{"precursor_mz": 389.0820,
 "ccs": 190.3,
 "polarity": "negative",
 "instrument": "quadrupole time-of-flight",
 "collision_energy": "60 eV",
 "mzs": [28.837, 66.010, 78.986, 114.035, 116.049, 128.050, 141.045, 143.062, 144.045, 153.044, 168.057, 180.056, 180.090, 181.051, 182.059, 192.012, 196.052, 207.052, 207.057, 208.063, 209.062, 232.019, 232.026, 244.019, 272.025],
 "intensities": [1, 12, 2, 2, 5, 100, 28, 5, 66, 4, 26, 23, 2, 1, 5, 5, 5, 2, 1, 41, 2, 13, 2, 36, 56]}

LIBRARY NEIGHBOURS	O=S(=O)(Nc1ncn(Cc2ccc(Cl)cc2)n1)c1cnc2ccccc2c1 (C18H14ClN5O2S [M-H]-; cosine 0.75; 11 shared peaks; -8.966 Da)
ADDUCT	[M-H]-
FORMULA	C19H14N6O2S
SMILES	N#Cc1ccc(Cn2cnc(NS(=O)(=O)c3cccc4cccnc34)n2)cc1
